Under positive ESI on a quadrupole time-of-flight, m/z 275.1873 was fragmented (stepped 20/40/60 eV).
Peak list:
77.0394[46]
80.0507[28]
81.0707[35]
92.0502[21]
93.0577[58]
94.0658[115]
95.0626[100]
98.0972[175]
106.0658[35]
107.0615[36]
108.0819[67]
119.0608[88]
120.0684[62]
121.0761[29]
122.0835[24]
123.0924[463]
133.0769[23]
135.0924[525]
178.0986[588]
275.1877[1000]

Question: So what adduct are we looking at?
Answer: [M+H]+
Question: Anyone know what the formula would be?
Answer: C15H22N4O
Question: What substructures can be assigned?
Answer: urea, pyrazole
Question: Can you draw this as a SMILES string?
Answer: Cn1ncc(C2CC2)c1CNC(=O)NC1C2CCCC21
Question: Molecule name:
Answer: 3-[(1R,5S)-bicyclo[3.1.0]hexan-6-yl]-1-[(4-cyclopropyl-1-methyl-1H-pyrazol-5-yl)methyl]urea
